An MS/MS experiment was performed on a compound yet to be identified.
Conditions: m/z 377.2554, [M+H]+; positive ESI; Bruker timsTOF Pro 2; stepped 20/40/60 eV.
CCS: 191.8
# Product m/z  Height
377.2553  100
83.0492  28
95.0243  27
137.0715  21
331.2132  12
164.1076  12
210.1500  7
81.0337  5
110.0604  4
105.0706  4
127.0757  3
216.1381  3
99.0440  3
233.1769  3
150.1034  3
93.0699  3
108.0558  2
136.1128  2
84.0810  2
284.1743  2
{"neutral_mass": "376.2474", "fragments": "137.0715 C7H9N2O+, 95.0243 C4H3N2O+, 83.0492 C5H7O+", "formula": "C20H32N4O3", "rdbe": "7", "smiles": "CCOCC1(C(=O)N2CCCC(N(C)C(=O)c3ccn(C(C)C)n3)C2)CC1"}
